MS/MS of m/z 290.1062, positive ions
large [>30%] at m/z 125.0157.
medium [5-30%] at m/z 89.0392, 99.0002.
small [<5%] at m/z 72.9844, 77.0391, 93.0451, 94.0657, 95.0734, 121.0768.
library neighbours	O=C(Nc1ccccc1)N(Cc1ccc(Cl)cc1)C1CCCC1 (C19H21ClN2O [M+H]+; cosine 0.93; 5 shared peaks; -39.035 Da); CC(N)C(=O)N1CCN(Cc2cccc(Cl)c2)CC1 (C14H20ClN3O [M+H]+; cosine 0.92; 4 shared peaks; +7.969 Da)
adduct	[M+H]+
formula	C15H16ClN3O
precursor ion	C15H17ClN3O+
fragments	125.0157 C7H6Cl+, 121.0768 C7H9N2+, 93.0451 C5H5N2+, 89.0392 C7H5+
rdbe	9
groups	amide, benzene ring, pyrazole, aryl chloride
name	N-[(4-chlorophenyl)methyl]-4,5,6,7-tetrahydro-1H-indazole-4-carboxamide
smiles	O=C(NCc1ccc(Cl)cc1)C1CCCc2[nH]ncc21
instrument	Bruker timsTOF Pro 2
collision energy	60 eV
ccs	177.6
